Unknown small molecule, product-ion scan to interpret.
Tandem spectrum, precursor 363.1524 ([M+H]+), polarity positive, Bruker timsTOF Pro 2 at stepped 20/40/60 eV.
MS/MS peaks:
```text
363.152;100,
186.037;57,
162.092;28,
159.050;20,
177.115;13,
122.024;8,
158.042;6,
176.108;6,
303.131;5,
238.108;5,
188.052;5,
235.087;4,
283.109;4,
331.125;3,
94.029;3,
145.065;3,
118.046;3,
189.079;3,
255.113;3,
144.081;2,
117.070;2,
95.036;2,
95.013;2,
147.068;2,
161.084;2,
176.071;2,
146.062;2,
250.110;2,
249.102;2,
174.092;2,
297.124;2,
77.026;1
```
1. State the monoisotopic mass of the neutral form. 362.1442
2. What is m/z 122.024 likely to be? C6H4NO2+
3. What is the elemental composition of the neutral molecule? C19H20F2N2O3
4. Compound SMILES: c1(C(=O)N2CCCc3c(C)ccc(OC)c32)ccc(OCC(F)F)nc1
